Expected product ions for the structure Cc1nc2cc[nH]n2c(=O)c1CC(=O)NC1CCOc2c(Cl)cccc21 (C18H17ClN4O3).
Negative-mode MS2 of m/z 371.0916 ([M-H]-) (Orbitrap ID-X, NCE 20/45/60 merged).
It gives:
65.0144|0.033
90.0349|0.033
106.0662|0.022
108.0205|0.025
126.9958|0.082 (C6H4ClO-)
132.0455|0.084 (C8H6NO-)
132.0569|0.027 (C7H6N3-)
151.9912|0.055 (C7H3ClNO-)
154.0064|0.416 (C7H5ClNO-)
160.0516|0.460 (C8H6N3O-)
161.0595|0.040
162.0670|0.108 (C8H8N3O-)
188.0461|0.694 (C9H6N3O2-)
204.0649|0.021 (C9H8N4O2-)
371.0911|1.000 (C18H16ClN4O3-)
